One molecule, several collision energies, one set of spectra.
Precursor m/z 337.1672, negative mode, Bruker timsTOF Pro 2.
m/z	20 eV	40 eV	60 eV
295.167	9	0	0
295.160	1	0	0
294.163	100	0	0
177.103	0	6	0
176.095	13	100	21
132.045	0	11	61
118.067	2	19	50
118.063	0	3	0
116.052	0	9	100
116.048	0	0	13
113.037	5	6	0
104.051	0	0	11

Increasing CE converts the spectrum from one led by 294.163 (C18H20N3O-) to one led by 116.052 (C8H6N-).
{"adduct": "[M-H]-", "fragments": "294.163 C18H20N3O-; 176.095 C10H12N2O-; 118.067 C8H8N-; 116.052 C8H6N-; 116.048 C3H6N3O2-; 104.051 C7H6N-", "formula": "C19H22N4O2", "smiles": "CC(NC(N)=O)C(=O)Nc1ccc(CN2CCc3ccccc32)cc1"}
